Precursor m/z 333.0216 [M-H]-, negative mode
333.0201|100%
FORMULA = C14H11ClN4O2S
PRECURSOR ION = C14H10ClN4O2S-
INSTRUMENT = Orbitrap ID-X
COLLISION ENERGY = 20% (normalized)
